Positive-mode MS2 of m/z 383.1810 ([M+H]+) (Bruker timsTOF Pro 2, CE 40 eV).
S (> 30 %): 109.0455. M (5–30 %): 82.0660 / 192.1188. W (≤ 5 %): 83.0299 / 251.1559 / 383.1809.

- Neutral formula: C19H27FN2O3S
- Give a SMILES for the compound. O=C(CS(=O)(=O)C1CCCC1)NC1CCN(Cc2ccc(F)cc2)CC1
